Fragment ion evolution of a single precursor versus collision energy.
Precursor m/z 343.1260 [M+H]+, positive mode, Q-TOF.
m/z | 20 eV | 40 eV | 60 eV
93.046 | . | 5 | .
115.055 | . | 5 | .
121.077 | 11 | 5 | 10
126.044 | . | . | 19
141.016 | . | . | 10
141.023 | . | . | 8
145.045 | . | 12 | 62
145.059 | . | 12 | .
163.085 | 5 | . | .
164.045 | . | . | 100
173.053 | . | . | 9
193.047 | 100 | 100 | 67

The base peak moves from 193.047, C11H7F2O+, at the lowest energy to 164.045, C10H6F2+, at the highest.
Which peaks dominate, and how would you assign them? 193.047 C11H7F2O+; 164.045 C10H6F2+; 145.045 C10H6F+
What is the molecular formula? C19H16F2N2O2
Report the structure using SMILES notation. CC(=O)Nc1ccc(NCc2ccc(-c3c(F)cccc3F)o2)cc1
